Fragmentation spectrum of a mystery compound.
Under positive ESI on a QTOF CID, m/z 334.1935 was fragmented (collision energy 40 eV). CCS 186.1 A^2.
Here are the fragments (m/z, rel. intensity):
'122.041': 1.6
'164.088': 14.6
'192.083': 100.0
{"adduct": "[M+H]+", "neutral_mass": "333.1853", "precursor_ion": "C18H25FN3O2+", "fragments": "192.083 C11H11FNO+; 164.088 C10H11FN+", "formula": "C18H24FN3O2", "rdbe": "8", "groups": "amide, lactam, aniline nitrogen, benzene ring, pyrrolidine, aryl fluoride", "smiles": "CC1(C)NC(=O)CCC1NC(=O)c1ccc(N2CCCC2)c(F)c1"}
